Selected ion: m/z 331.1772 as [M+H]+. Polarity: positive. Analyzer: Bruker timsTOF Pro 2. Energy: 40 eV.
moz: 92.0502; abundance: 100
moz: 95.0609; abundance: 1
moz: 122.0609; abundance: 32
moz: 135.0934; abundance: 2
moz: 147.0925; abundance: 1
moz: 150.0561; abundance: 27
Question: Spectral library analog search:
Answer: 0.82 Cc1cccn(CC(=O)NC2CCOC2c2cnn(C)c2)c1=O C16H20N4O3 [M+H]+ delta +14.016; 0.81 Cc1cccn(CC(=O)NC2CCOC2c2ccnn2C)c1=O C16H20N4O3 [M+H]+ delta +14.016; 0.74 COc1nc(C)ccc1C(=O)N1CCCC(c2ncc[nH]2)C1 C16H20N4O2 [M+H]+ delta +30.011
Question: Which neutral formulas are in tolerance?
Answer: C17H22N4O3 (+2.2 ppm), C14H26ClF3N2O (+4.1 ppm), C14H23F5N2O (-9.5 ppm); 39 CHNOPSFCl formulas within 10 ppm
Question: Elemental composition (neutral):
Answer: C17H22N4O3
Question: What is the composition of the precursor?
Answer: C17H23N4O3+
Question: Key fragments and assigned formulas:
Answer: 150.0561 C8H8NO2+, 122.0609 C7H8NO+, 92.0502 C6H6N+
Question: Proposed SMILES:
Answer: COc1cc(C)cnc1C(=O)N1CC(CO)C(c2cnn(C)c2)C1
